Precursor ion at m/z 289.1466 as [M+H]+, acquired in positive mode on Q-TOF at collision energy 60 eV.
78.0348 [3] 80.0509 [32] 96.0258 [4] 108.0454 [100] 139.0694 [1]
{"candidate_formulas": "C7H19ClF2N8 (+1.4 ppm), C12H18F2N4O2 (-1.6 ppm), C15H17FN4O (+2.4 ppm), C14H22ClFN2O (-4.0 ppm), C10H20N6O2S (+8.6 ppm); 23 CHNOPSFCl formulas within 10 ppm", "formula": "C15H17FN4O", "fragments": "108.0454 C6H6NO+, 96.0258 C5H3FN+", "groups": "amide, pyridine, piperazine, aryl fluoride", "smiles": "Cn1cccc1C(=O)N1CCN(c2ccc(F)cn2)CC1"}
